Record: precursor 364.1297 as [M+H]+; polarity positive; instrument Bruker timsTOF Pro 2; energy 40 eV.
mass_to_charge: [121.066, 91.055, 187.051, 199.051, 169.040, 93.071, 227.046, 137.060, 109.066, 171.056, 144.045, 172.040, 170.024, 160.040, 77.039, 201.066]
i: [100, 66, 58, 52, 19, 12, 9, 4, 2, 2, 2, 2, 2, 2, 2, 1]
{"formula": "C20H17N3O4", "groups": "amide, methoxy, benzene ring, furan, pyrimidine", "smiles": "COc1ccccc1CNC(=O)Cn1cnc2c(oc3ccccc32)c1=O"}
